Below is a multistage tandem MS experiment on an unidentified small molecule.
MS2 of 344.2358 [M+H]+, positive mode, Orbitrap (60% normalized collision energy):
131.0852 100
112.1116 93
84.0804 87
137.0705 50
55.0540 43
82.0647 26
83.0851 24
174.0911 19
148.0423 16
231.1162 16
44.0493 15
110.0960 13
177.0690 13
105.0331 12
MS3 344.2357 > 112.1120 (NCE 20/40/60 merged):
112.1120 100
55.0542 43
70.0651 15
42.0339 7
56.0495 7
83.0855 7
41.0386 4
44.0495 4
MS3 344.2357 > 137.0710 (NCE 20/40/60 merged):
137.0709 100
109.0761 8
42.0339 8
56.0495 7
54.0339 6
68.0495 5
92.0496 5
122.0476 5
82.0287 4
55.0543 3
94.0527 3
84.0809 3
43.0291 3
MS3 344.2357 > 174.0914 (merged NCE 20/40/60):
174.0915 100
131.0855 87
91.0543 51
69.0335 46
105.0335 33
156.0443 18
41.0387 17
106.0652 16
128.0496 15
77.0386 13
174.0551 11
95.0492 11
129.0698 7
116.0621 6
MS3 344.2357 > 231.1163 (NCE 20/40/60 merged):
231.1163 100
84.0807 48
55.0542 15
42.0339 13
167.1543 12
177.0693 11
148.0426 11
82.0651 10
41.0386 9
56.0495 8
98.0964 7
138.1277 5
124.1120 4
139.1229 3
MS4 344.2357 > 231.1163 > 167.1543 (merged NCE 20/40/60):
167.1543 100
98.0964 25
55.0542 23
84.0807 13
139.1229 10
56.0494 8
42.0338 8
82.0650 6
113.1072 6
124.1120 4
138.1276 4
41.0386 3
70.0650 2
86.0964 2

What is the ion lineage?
C17H34N3O2S+ -(C10H20N2O2S)-> C7H14N+
C17H34N3O2S+ -(C7H15N)-> C10H19N2O2S+ -(O2S)-> C10H19N2+
Q: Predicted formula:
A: C17H33N3O2S
Q: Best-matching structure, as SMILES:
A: CC1CC(C)CN(S(=O)(=O)N2CCC(N3CCCCC3)CC2)C1
Q: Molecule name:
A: 1'-[(3,5-dimethylpiperidin-1-yl)sulfonyl]-1,4'-bipiperidine
